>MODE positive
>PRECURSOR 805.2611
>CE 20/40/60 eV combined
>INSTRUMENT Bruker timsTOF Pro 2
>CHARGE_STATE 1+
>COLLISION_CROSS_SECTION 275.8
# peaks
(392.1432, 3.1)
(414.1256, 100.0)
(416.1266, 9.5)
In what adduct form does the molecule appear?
[2M+Na]+
What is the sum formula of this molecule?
C22H21N3O2S
